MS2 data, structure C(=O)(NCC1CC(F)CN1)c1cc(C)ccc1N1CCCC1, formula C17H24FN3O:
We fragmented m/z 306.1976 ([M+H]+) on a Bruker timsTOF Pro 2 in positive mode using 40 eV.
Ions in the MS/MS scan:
abundant, >30%: 188.108 [C12H14NO+] / 170.097 [C12H12N+]. less abundant, 5-30%: 155.073 [C11H9N+] / 154.066 [C11H8N+] / 143.086. low abundance, <5%: 153.070 / 128.063 / 102.072 [C5H9FN+].
Ion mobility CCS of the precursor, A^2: 172.8
